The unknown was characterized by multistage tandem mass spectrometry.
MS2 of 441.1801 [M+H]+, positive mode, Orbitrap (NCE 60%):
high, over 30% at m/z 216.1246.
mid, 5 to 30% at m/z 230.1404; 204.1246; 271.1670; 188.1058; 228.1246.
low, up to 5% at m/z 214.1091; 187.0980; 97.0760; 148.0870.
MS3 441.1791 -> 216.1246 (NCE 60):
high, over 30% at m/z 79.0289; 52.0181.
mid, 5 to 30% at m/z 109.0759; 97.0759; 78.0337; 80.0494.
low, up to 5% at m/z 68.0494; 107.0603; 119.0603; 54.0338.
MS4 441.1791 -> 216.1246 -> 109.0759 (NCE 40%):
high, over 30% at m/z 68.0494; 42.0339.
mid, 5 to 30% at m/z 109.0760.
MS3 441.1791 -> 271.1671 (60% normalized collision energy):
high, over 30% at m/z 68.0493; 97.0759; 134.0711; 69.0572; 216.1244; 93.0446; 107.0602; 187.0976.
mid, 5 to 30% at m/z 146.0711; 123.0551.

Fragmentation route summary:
C22H26ClN6O2+ -(C11H12ClNO2)-> C11H14N5+ -(C5H5N3)-> C6H9N2+
C22H26ClN6O2+ -(C8H7ClO2)-> C14H19N6+
formula	C22H25ClN6O2
smiles	Cc1cc(C)n(-c2cc(N3CCN(C(=O)COc4ccc(Cl)cc4)CC3)nc(C)n2)n1
